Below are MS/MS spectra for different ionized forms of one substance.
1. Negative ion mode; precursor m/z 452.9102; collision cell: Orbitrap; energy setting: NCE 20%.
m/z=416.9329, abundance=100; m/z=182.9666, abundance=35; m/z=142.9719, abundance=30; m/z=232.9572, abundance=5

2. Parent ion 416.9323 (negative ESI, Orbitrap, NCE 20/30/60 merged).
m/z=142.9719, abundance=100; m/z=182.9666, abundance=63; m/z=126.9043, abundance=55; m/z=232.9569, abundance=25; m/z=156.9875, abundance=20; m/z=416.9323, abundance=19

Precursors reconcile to 417.9408 from 452.9102 as [M+Cl]-, 417.9396 from 416.9323 as [M-H]-.
{"formula": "C14H12ClIN2OS", "fragments": "from the [M+Cl]- precursor, 416.9329 C14H11ClIN2OS-", "smiles": "Cc1cc(I)cnc1NC(=O)CSc1ccc(Cl)cc1"}
